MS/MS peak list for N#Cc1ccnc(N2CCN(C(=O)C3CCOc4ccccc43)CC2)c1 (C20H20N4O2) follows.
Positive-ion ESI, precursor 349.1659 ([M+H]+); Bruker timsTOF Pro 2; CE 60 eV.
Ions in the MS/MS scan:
m/z 105.0701 : 100 <C8H9+> / 133.0653 : 39 <C9H9O+> / 146.0719 : 27 <C8H8N3+> / 103.0546 : 16 <C8H7+> / 77.0391 : 14 <C6H5+> / 79.0545 : 13 <C6H7+> / 119.0609 : 4 <C7H7N2+> / 103.0292 : 4 <C6H3N2+> / 115.0549 : 3 <C9H7+>.
